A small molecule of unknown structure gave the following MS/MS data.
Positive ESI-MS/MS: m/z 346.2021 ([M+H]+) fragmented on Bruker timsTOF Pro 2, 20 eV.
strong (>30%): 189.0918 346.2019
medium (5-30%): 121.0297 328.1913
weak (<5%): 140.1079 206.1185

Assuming [M+H]+, what neutral mass results? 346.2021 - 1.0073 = 345.1948 Da.
The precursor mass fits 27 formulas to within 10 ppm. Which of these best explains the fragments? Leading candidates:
C11H29FN5O4P +2.0 ppm, 96%
C20H27NO4 +2.4 ppm, 100%
C10H25F2N7O4 +3.5 ppm, 96%
C18H24FN5O -4.8 ppm, 96%
C11H26F3N7S +7.5 ppm, 90%
The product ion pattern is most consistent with C20H27NO4 (mass error +2.4 ppm, RDBE 8).
Interpretation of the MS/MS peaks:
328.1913 C20H26NO3+, loss of water (H2O)
206.1185 C12H16NO2+, loss of C8H12O2
189.0918 C12H13O2+, loss of C8H15NO2
140.1079 C8H14NO+, loss of C12H14O3
121.0297 C7H5O2+, loss of C13H23NO2
Possible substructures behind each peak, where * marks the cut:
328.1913 *C1CC(NC(=O)c2cccc(OC3CCCC3)c2)C12CCOCC2
206.1185 *NC(=O)c1cccc(OC2CCCC2)c1
189.0918 *C(=O)c1cccc(OC2CCCC2)c1
140.1079 *NC1CC(*)C12CCOCC2
Formula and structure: C20H27NO4; O=C(NC1CC(O)C12CCOCC2)c1cccc(OC2CCCC2)c1
